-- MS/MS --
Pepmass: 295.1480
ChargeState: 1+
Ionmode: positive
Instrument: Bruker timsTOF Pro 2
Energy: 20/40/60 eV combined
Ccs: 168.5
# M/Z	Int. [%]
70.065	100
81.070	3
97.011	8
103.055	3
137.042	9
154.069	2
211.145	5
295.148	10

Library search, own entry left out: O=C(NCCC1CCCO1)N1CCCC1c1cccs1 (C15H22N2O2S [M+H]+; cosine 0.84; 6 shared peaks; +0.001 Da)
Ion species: [M+H]+
Monoisotopic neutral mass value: 294.1402
So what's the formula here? C15H22N2O2S
Which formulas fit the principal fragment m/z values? 211.145 C11H19N2O2+; 137.042 C8H9S+; 97.011 C5H5S+; 70.065 C4H8N+
What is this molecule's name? N-(4-hydroxycyclohexyl)-2-(thiophen-2-yl)pyrrolidine-1-carboxamide
Translate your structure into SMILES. O=C(NC1CCC(O)CC1)N1CCCC1c1cccs1
